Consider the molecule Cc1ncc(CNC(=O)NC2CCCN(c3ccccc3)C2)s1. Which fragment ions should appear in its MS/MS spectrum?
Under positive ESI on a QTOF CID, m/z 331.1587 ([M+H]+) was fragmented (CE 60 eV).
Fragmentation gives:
Strong (over 30%):
77.0386 [C6H5+],104.0502 [C7H6N+],112.0221 [C5H6NS+],118.0654 [C8H8N+],130.0660 [C9H8N+],132.0809 [C9H10N+],158.0958 [C11H12N+],160.1132 [C11H14N+]
Medium (5 to 30%):
70.9953,83.0295,91.0544 [C7H7+],106.0653 [C7H8N+],109.0444,117.0586 [C8H7N+],119.0732 [C8H9N+],137.0393,143.0734 [C10H9N+],144.0811 [C10H10N+],145.0894 [C10H11N+],159.1053 [C11H13N+]
Ion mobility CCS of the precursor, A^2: 179.8
